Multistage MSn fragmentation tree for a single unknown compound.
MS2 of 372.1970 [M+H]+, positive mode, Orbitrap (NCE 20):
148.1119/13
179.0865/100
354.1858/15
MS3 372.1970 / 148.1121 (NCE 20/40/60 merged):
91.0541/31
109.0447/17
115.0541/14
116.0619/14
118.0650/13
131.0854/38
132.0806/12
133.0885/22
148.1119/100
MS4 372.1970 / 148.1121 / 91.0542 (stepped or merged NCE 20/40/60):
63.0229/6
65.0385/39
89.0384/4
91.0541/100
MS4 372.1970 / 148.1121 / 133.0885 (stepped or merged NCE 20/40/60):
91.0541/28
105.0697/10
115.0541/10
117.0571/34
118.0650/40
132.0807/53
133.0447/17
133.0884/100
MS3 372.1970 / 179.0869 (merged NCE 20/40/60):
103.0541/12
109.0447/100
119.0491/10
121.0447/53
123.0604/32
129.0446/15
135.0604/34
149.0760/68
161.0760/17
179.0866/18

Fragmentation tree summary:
C22H27FNO3+, minus C12H13FO3 gives C10H14N+, minus C3H7N gives C7H7+
C22H27FNO3+, minus C12H13FO3 gives C10H14N+, minus CH3 gives C9H11N+
C22H27FNO3+, minus C11H15NO2 gives C11H12FO+
Formula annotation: C22H26FNO3. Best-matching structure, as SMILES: c1cc(C2(C(=O)NCC(O)c3cc(C)cc(C)c3)CCOCC2)ccc1F.
